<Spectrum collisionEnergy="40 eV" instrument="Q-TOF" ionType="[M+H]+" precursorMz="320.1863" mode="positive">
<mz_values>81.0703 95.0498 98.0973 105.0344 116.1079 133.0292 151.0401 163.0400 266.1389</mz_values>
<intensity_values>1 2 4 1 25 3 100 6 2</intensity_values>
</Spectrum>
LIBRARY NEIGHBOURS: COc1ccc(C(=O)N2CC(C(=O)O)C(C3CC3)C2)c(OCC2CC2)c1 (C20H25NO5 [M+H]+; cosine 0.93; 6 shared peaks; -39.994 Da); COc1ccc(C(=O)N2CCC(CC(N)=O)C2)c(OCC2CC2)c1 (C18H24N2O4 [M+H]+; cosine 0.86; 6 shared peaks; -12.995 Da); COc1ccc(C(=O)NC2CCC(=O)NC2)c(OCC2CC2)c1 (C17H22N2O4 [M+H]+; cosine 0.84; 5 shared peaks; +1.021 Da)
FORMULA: C18H25NO4
PRECURSOR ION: C18H26NO4+
FRAGMENTS: 163.0400 C9H7O3+; 151.0401 C8H7O3+; 116.1079 C6H14NO+; 98.0973 C6H12N+
SMILES: C1(CO)CCN(C(=O)c2ccc(OC)cc2OCC2CC2)CC1
